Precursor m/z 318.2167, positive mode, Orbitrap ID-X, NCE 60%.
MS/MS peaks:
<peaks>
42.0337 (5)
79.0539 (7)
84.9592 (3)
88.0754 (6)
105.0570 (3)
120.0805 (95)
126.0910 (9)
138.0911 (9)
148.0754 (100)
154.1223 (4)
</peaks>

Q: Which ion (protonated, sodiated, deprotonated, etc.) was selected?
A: [M+H]+
Q: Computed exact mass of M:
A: 317.2103
Q: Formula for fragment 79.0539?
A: C6H7+
Q: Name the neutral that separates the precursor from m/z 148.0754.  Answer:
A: C9H18N2O
Q: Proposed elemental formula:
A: C18H27N3O2
Q: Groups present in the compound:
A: amide, tertiary amine, aniline nitrogen, benzene ring, morpholine
Q: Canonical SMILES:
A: CN(C)c1cccc(C(=O)NCC2(N3CCOCC3)CCC2)c1
